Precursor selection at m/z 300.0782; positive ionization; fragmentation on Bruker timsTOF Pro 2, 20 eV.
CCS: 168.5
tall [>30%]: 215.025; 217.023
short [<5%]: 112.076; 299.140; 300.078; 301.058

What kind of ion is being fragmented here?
[M+H-NH3]+
Elemental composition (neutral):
C17H17ClN2O2
Assigned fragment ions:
215.025 C13H8ClO+
Tentative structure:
NC(=O)CCCNC(=O)c1cc(-c2ccccc2)ccc1Cl
